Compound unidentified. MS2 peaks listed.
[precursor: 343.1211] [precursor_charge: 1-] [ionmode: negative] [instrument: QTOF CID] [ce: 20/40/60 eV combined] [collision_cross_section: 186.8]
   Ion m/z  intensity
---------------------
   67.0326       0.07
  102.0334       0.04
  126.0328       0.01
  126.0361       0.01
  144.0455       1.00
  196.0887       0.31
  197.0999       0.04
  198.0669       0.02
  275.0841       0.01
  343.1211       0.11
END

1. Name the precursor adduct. [M-H]-
2. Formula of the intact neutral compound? C20H16N4O2
3. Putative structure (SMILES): O=C(Nc1ccccc1Cn1cccn1)c1cc(-c2ccccc2)on1
